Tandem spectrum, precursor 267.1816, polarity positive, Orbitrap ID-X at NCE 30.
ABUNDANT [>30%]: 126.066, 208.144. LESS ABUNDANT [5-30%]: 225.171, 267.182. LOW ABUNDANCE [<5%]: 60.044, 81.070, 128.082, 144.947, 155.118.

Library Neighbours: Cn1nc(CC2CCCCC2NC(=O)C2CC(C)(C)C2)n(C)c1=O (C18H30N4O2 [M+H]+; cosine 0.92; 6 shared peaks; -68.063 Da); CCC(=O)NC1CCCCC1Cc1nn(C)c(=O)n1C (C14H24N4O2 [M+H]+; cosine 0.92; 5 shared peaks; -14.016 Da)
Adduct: [M+H]+
Candidate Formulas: C13H22N4O2 (+0.2 ppm), C8H23ClN8 (+3.4 ppm), C10H23FN4O3 (-4.1 ppm)
Formula: C13H22N4O2
Neutral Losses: C2H2O (ketene) to 225.171
Smiles: n1(C)nc(CC2CCCCC2NC(C)=O)n(C)c1=O
Name: rac-N-[(1R,2R)-2-[(1,4-dimethyl-5-oxo-4,5-dihydro-1H-1,2,4-triazol-3-yl)methyl]cyclohexyl]acetamide
